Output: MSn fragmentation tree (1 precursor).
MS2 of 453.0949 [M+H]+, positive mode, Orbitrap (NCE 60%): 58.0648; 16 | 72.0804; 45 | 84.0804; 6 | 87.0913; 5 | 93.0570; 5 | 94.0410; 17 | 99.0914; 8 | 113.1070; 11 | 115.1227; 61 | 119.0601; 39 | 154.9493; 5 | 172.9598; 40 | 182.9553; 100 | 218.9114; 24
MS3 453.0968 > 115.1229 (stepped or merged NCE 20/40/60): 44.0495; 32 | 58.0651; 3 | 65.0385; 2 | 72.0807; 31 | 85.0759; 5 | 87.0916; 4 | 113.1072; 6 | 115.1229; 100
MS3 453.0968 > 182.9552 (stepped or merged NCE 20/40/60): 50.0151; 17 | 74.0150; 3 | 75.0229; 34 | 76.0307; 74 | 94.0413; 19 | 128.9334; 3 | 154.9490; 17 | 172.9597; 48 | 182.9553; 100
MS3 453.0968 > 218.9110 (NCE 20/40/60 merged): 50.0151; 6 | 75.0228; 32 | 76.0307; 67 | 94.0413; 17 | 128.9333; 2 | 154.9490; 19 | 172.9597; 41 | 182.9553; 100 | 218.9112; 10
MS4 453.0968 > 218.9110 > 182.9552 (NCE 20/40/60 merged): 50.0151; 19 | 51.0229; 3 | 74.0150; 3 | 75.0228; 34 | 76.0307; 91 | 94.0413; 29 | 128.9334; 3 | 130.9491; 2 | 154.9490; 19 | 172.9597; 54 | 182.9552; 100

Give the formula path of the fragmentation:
C19H26BrN4O2S+ -(C13H11BrN2O2S)-> C6H15N2+
C19H26BrN4O2S+ -(C13H22N4)-> C6H4BrO2S+
Molecular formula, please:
C19H25BrN4O2S
Annotated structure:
CCN1CCN(C(CNS(=O)(=O)c2ccc(Br)cc2)c2cccnc2)CC1
